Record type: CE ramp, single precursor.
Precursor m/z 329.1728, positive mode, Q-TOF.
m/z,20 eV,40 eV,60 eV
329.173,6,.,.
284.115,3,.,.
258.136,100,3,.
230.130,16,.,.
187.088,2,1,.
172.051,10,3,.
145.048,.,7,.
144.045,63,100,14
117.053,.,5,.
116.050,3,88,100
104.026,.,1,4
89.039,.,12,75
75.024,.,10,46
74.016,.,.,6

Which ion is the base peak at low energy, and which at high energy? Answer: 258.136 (C13H16N5O+) and 116.050 (C8H6N+), respectively.
1. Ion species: [M+H]+
2. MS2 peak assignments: 258.136 C13H16N5O+, 230.130 C13H16N3O+, 144.045 C9H6NO+, 116.050 C8H6N+, 89.039 C7H5+, 75.024 C6H3+
3. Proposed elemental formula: C16H20N6O2
4. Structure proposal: CCNC(=O)N1CCN(C(=O)c2cccc(-n3ccnn3)c2)CC1
5. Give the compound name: N-ethyl-4-[3-(1H-1,2,3-triazol-1-yl)benzoyl]piperazine-1-carboxamide
